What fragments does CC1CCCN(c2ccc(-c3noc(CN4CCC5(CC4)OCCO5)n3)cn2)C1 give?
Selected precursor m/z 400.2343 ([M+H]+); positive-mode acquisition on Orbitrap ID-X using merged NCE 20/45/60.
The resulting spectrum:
55.0542 (19) C4H7+, 99.0439 (11) C5H7O2+, 128.0705 (5) C6H10NO2+, 132.0556 (26) C7H6N3+,
156.1018 (70) C8H14NO2+, 202.1338 (93), 286.1667 (6) C15H20N5O+, 400.2342 (100) C21H30N5O3+
